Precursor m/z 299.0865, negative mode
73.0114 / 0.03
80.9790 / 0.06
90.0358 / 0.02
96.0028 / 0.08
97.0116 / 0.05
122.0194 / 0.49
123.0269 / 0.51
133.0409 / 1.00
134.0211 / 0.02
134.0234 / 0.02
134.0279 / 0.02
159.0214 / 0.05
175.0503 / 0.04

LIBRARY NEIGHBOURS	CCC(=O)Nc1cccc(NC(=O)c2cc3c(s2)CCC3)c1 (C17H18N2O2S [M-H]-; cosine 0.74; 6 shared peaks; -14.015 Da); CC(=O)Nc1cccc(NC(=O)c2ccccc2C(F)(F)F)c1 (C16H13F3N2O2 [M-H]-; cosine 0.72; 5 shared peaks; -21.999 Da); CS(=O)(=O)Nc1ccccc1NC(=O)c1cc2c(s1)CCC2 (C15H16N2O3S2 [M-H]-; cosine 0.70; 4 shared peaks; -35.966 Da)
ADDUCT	[M-H]-
FORMULA	C16H16N2O2S
GROUPS	amide; benzene ring; thiophene
SMILES	CC(=O)Nc1cccc(NC(=O)c2sccc2C2CC2)c1
INSTRUMENT	Bruker timsTOF Pro 2
COLLISION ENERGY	60 eV
CCS	176.2
